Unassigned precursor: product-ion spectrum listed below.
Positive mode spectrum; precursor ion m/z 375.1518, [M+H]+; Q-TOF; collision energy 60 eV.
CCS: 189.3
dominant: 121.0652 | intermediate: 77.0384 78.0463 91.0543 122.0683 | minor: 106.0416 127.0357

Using [M+H]+, the arithmetic 375.1518 - 1.0073 gives 374.1445 Da for M.
A 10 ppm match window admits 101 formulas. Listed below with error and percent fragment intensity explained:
C20H20F2N2O3 +0.9 ppm, 100%
C15H18N8O4 -1.5 ppm, 100%
C14H22N4O8 +2.0 ppm, 100%
Equal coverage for C20H20F2N2O3 and C15H18N8O4 in the MS/MS; the formula we report is C20H20F2N2O3 (+0.9 ppm, RDBE 11).
How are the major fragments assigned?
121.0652 C8H9O+, loss of C12H12F2N2O2; methoxybenzyl
106.0416 C7H6O+, loss of C13H15F2N2O2
91.0543 C7H7+, loss of C13H14F2N2O3; benzyl/tropylium
78.0463 C6H6+, loss of C14H15F2N2O3
77.0384 C6H5+, loss of C14H16F2N2O3; phenyl
Here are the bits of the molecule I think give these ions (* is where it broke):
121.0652 *Cc1ccc(OC)cc1
106.0416 *c1ccc(OC)cc1
91.0543 *Cc1ccc(*)cc1
78.0463 *c1ccc(*)cc1
All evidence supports C20H20F2N2O3 with the connectivity COc1ccc(CN2CCC(NC(=O)Cc3cccc(F)c3F)C2=O)cc1.
